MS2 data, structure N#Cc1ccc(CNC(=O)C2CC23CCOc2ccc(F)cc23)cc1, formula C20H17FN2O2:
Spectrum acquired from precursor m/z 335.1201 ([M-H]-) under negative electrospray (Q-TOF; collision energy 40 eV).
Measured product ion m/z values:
149.0416:30[C9H6FO-] 177.0717:100[C11H10FO-] 183.0551:29[C11H7N2O-]
CCS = 201.7
